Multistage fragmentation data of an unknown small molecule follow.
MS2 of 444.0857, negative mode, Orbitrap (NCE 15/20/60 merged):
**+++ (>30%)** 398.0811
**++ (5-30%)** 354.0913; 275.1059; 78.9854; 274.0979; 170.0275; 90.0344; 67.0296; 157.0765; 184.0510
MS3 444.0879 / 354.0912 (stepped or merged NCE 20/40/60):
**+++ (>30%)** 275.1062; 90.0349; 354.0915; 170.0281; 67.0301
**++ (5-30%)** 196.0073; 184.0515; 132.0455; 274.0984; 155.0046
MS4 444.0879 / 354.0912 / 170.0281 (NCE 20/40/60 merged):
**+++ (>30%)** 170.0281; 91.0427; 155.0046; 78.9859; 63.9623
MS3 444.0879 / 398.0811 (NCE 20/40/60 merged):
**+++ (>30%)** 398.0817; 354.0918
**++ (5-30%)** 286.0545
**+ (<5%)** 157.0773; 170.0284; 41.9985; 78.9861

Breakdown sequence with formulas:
C20H18N3O7S-, minus C2H2O4 gives C18H16N3O3S-, minus C11H8N2O gives C7H8NO2S-
C20H18N3O7S-, minus CH2O2 gives C19H16N3O5S-
{"adduct": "[M+HCOO]-", "formula": "C19H17N3O5S", "smiles": "CS(=O)(=O)c1cc(NC(=O)c2ccc(Cn3cccn3)cc2)cc(C(=O)O)c1", "name": "3-methanesulfonyl-5-{4-[(1H-pyrazol-1-yl)methyl]benzamido}benzoic acid"}
